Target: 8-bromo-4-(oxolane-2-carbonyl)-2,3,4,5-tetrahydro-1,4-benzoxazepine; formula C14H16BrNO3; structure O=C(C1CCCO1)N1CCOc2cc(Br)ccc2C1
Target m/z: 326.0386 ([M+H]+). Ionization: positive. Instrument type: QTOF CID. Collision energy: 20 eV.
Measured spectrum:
m/z (Th)	Abundance	Annotation
71.0509	5	C4H7O+
140.0717	8	C7H10NO2+
142.0868	100	C7H12NO2+
228.0007	7	C9H11BrNO+
326.0393	30	C14H17BrNO3+
